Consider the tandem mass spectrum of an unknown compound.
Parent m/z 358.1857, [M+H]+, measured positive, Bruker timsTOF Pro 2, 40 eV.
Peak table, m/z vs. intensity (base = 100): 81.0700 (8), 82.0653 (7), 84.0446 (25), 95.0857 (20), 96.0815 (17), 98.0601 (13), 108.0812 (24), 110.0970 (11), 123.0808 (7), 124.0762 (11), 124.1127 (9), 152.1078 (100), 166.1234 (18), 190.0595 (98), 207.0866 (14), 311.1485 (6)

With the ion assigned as [M+H]+, the free molecule has mass 358.1857 - 1.0073 = 357.1784.
Accurate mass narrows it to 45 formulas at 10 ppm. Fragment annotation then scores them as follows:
C16H22F3N5O +2.2 ppm, 100%
C14H27N7S2 +4.2 ppm, 99%
C12H29FN5O2PS +5.8 ppm, 100%
C13H23N7O5 +6.6 ppm, 100%
C11H25F2N7O2S +7.2 ppm, 100%
Tie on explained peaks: C16H22F3N5O vs C13H23N7O5. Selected C16H22F3N5O at +2.2 ppm, RDBE 7.
Main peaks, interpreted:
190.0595 C7H7F3N3+, loss of C9H16N2O
152.1078 C9H14NO+, loss of C7H9F3N4
108.0812 C7H10N+, loss of C9H13F3N4O
95.0857 C7H11+, loss of C9H12F3N5O
84.0446 C4H6NO+, loss of C12H17F3N4
Product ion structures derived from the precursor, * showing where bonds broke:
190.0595 *CCNc1nccc(C(F)(F)F)n1
152.1078 *C(=O)C1CC1C1CCNCC1
108.0812 *CC(*)C1CCNCC1
84.0446 *NC(=O)C1CC1*
The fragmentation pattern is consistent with O=C(NCCNc1nccc(C(F)(F)F)n1)C1CC1C1CCNCC1, formula C16H22F3N5O.
